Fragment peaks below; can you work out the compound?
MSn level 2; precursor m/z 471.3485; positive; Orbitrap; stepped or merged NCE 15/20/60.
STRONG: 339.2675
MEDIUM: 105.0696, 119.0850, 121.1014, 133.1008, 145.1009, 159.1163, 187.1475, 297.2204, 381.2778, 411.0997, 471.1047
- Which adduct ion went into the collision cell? [M+H-H2O]+
- Peak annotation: 381.2778 C26H37O2+, 339.2675 C24H35O+, 187.1475 C14H19+, 145.1009 C11H13+, 119.0850 C9H11+
- What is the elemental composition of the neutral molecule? C30H48O5
- Compound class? Lipids and lipid-like molecules > Prenol lipids > Triterpenoids
- Compound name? alisol F
- SMILES: CC1CC(C(O)C(C)(C)O)OC2CC3(C)C(=C12)CC(O)C1C2(C)CCC(=O)C(C)(C)C2CCC13C
